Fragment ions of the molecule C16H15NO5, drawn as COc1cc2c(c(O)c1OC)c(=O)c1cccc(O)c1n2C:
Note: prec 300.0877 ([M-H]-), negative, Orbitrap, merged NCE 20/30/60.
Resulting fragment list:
INTENSE (above 30% of base peak): 242.045 [C13H8NO4-], 270.039 [C14H8NO5-], 285.063 [C15H11NO5-], 300.086 [C16H14NO5-]
MODERATE (5-30%): 198.056, 241.037 [C13H7NO4-], 255.016, 268.024
